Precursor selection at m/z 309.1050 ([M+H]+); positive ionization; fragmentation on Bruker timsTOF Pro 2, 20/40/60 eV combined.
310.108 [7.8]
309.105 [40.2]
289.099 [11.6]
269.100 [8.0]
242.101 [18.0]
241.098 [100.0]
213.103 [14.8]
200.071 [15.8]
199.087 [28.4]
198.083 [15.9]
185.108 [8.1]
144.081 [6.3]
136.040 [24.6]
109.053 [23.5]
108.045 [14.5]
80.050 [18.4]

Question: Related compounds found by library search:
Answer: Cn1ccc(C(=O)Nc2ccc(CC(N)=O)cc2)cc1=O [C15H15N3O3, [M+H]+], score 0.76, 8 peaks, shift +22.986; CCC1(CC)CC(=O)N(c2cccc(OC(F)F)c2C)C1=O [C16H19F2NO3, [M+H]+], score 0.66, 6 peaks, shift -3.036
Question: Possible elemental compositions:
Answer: C15H14F2N2O3 (+1.5 ppm), C11H18F5O2P (+4.1 ppm), C15H14F6 (-7.3 ppm); 54 CHNOPSFCl formulas within 10 ppm
Question: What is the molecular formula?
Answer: C15H14F2N2O3
Question: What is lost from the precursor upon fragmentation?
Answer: FH (hydrogen fluoride) to 289.099
Question: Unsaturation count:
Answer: 9
Question: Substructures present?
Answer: amide, benzene ring, pyridine
Question: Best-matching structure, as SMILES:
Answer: Cc1ccc(NC(=O)c2ccn(C)c(=O)c2)cc1OC(F)F
